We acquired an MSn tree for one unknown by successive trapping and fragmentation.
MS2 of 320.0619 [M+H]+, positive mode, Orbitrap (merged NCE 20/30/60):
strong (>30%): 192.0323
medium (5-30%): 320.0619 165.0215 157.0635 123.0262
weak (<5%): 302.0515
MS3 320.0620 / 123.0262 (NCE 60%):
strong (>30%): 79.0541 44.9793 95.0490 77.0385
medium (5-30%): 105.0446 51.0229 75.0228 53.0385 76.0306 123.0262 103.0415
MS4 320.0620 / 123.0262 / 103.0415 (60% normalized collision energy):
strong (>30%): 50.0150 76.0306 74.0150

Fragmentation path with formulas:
C15H15ClN3OS+, minus C8H8ClN3O gives C7H7S+
FORMULA: C15H14ClN3OS
SMILES: OC(CCNc1ncnc2ccc(Cl)cc12)c1ccsc1
